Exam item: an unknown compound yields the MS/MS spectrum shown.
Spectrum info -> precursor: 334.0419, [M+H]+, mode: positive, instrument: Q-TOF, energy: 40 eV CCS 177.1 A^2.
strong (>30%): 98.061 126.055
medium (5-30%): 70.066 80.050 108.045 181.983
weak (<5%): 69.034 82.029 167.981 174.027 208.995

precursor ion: C15H13ClN3O2S+
formula: C15H12ClN3O2S
smiles: O=C1CC(c2nc(-c3sc4ccccc4c3Cl)no2)CCN1
name: 4-[3-(3-chloro-1-benzothiophen-2-yl)-1,2,4-oxadiazol-5-yl]piperidin-2-one
